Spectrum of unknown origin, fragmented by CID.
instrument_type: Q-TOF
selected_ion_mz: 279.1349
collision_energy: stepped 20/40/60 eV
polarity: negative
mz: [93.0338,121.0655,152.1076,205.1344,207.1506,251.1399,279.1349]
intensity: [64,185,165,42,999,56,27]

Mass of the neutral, [M-H]- basis: 279.1349 + 1.0073 = 280.1422 Da
Candidate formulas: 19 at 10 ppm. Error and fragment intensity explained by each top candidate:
C12H22F2N2OS +0.3 ppm, 97%
C14H20N2O4 -0.5 ppm, 100%
C8H21N6O3P +3.2 ppm, 100%
C11H21FN2O5 -4.5 ppm, 84%
C12H25O5P -6.4 ppm, 73%
Tied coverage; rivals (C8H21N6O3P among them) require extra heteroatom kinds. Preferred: C14H20N2O4, -0.5 ppm, RDBE 6.
Main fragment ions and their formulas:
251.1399 C13H19N2O3-, loss of carbon monoxide (CO)
207.1506 C12H19N2O-, loss of C2O3
205.1344 C12H17N2O-, loss of C2H2O3
152.1076 C9H14NO-, loss of C5H5NO3
121.0655 C8H9O-, loss of C6H10N2O3
93.0338 C6H5O-, loss of C8H14N2O3
Explained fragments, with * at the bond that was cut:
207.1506 *N1CCN(C(=O)CC2=CCCCC2)CC1
205.1344 *N1CCN(C(=O)CC2=CCCCC2)CC1
121.0655 *C(=O)CC1=CCCCC1
Best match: C1CN(C(=O)CC2=CCCCC2)CCN1C(=O)C(=O)O [C14H20N2O4]
